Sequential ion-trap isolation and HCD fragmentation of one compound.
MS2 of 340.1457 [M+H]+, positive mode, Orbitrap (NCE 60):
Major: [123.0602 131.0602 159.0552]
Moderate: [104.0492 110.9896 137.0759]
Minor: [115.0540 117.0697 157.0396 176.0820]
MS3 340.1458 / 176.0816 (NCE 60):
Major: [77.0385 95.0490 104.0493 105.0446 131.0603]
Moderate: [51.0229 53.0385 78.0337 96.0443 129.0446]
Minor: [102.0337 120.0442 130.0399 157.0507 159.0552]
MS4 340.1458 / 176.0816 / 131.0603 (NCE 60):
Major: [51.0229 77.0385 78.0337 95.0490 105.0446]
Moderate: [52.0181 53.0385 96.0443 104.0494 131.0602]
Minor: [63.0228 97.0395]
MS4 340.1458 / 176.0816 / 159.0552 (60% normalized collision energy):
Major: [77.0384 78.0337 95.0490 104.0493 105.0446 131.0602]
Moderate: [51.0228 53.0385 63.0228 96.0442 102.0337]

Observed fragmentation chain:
C19H19FN3O2+, minus C10H9FO gives C9H10N3O+, minus CH3NO gives C8H7N2+
C19H19FN3O2+, minus C10H9FO gives C9H10N3O+, minus H3N gives C9H7N2O+
Candidate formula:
C19H18FN3O2
Best-matching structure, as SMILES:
c1cnc(CNC(=O)CCc2ccc(F)c(C)c2)c(-c2ccoc2)n1
